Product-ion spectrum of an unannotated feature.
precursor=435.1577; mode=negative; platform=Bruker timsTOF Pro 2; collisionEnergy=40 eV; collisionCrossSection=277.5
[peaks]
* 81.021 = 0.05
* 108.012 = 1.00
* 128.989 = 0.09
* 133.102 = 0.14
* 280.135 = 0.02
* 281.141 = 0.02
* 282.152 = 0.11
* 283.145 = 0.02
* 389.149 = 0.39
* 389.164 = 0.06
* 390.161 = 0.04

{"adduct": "[M+HCOO]-", "formula": "C20H26N2O4S", "smiles": "CC(C)c1ccc2c(c1)C(NC(=O)c1coc(S(=O)(=O)N(C)C)c1)CCC2", "name": "5-(dimethylsulfamoyl)-N-[(1R)-7-(propan-2-yl)-1,2,3,4-tetrahydronaphthalen-1-yl]furan-3-carboxamide"}
